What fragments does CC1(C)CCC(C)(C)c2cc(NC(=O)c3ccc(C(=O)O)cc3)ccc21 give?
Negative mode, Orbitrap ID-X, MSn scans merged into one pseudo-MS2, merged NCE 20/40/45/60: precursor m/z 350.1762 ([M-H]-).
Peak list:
41.998|4 121.029|2 274.123|6 276.138|9 290.154|35 291.162|8 306.185|88 350.175|100
